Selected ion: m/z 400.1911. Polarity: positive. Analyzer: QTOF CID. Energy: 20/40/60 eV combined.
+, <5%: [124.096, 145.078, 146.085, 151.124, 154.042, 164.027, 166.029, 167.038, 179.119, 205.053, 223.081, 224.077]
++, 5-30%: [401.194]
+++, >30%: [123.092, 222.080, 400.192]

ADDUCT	[M+H]+
CANDIDATE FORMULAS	C16H23F2N7O3 (+2.0 ppm), C21H26ClN5O (+3.1 ppm), C17H35Cl2N3OS (-9.9 ppm); 87 CHNOPSFCl formulas within 10 ppm
FORMULA	C21H26ClN5O
FRAGMENTS	222.080 C11H13ClN3+; 146.085 C9H10N2+; 123.092 C7H11N2+
SMILES	Cc1nn(-c2ccc(Cl)cc2)c(NC(=O)C(C)Cc2c(C)nn(C)c2C)c1C
